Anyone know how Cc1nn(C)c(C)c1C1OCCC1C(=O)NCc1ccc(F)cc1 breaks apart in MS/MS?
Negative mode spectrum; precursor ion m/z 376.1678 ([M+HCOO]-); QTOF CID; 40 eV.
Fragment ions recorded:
Major, >30%: 300.150 192.083
Moderate, 5-30%: 330.163 330.157 149.108 312.151 159.054
Minor, <5%: 286.118
CCS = 185.8
